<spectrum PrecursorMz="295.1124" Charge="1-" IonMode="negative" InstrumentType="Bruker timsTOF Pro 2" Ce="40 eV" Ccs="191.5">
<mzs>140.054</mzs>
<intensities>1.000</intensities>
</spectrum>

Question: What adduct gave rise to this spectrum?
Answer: [M-H]-
Question: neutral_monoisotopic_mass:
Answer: 296.1195
Question: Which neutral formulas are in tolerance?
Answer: C14H20N2O3S (+0.7 ppm), C9H21ClN6OS (+3.6 ppm), C10H20N2O8 (-7.7 ppm), C11H22Cl2N4O (+8.8 ppm); 35 CHNOPSFCl formulas within 10 ppm
Question: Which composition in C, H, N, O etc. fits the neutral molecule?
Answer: C14H20N2O3S
Question: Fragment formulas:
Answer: 140.054 C7H10NS-
Question: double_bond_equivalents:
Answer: 6
Question: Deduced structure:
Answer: O=C(O)C1(C)CCN(C(=O)c2cnc(C(C)(C)C)s2)C1
Question: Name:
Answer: 1-(2-tert-butyl-1,3-thiazole-5-carbonyl)-3-methylpyrrolidine-3-carboxylic acid
